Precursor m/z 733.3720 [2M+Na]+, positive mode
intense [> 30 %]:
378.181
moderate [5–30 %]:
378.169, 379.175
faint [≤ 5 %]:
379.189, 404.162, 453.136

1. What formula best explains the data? C20H25N3O3
2. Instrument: Bruker timsTOF Pro 2
3. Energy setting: 20/40/60 eV combined
4. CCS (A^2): 255.1
